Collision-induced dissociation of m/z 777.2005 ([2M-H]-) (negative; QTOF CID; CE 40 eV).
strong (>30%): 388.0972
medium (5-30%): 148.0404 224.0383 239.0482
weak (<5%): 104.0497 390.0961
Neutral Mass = 389.1045
Formula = C18H19N3O5S
Fragments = 388.0972 C18H18N3O5S-; 239.0482 C10H11N2O3S-; 224.0383 C10H10NO3S-; 148.0404 C8H6NO2-
Smiles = O=C(O)C(Cc1ccncc1)NS(=O)(=O)c1ccc(N2CCCC2=O)cc1
